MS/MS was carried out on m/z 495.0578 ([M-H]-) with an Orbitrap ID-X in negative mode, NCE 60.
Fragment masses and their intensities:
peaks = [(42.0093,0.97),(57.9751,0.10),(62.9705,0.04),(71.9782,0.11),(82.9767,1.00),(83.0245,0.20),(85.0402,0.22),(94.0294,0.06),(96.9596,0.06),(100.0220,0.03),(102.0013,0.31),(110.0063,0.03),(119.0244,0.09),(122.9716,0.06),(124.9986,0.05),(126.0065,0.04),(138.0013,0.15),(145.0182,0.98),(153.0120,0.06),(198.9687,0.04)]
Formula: C15H18F2N6O7S2
Compound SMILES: COC1(NC(=O)CSC(F)F)C(=O)N2C(C(=O)O)=C(CSc3nnnn3CCO)COC21
Common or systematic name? Flomoxef
